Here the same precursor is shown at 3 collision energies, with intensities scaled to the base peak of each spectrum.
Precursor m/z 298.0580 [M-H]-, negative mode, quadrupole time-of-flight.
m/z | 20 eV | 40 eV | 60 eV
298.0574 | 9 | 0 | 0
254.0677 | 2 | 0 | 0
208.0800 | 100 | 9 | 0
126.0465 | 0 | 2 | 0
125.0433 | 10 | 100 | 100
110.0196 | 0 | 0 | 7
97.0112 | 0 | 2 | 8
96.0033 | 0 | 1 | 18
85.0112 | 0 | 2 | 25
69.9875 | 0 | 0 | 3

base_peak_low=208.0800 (C11H14NOS-); base_peak_high=125.0433 (C7H9S-)
fragments: 208.0800 C11H14NOS-, 125.0433 C7H9S-, 96.0033 C5H4S-, 85.0112 C4H5S-
formula: C13H17NO3S2
smiles: CCc1cc(C(=O)NC2(C(=O)O)CCSC2)sc1C
